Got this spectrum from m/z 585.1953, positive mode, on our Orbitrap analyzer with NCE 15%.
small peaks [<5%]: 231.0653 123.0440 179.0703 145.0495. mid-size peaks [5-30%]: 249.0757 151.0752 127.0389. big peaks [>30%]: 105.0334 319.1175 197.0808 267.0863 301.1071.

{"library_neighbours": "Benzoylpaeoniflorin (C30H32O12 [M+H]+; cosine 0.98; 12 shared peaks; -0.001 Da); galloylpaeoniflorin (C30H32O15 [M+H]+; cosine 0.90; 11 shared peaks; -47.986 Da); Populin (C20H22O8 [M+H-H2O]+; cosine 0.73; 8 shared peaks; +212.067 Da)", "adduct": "[M+H]+", "formula": "C30H32O12", "fragments": "319.1175 C17H19O6+, 301.1071 C17H17O5+, 267.0863 C13H15O6+, 197.0808 C10H13O4+, 105.0334 C7H5O+", "diagnostic_ions": "105.0334 = benzoyl", "np_class": "Terpenoids; Monoterpenoids; Pinane monoterpenoids", "name": "Benzoylalbiflorin", "smiles": "CC12CC(O)C3CC1(OC1OC(COC(=O)c4ccccc4)C(O)C(O)C1O)C3(COC(=O)c1ccccc1)C(=O)O2"}
